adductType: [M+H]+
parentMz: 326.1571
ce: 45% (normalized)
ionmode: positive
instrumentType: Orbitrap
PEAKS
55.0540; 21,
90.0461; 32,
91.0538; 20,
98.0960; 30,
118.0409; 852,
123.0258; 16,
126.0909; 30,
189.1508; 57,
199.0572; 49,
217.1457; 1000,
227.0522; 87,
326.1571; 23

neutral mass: 325.1500
candidate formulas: C20H23NOS (-0.7 ppm), C12H25ClFN5S (-1.5 ppm), C17H21F2NO3 (+2.7 ppm), C15H18F3N5 (-4.9 ppm); 15 CHNOPSFCl formulas within 5 ppm
formula: C20H23NOS
rdbe: 10
class: Benzoic acids and derivatives
smiles: O=C(c1ccc(CSc2ccccc2)cc1)N1CCCCCC1
